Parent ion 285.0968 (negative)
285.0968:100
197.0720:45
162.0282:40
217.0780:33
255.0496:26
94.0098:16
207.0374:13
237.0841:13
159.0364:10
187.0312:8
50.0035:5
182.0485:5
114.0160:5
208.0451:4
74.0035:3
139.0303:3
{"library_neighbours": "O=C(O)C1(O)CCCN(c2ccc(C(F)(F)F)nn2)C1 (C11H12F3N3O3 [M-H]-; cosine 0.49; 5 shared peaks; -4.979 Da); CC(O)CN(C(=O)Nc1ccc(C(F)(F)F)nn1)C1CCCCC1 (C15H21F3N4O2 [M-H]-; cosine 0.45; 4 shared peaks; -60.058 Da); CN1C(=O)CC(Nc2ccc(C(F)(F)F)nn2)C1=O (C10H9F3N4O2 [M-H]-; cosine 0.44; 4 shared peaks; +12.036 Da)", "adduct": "[M-H]-", "formula": "C12H13F3N4O", "smiles": "CCC(C)C1=NN(c2ccc(C(F)(F)F)nn2)C(=O)C1", "instrument": "Orbitrap ID-X, MSn scans merged into one pseudo-MS2", "collision_energy": "stepped or merged NCE 20/40/45/60"}
